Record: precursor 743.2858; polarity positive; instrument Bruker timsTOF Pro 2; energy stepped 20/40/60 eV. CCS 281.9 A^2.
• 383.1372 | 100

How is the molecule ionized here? [2M+Na]+
Neutral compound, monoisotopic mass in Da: 360.1474
Formula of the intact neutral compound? C22H20N2O3
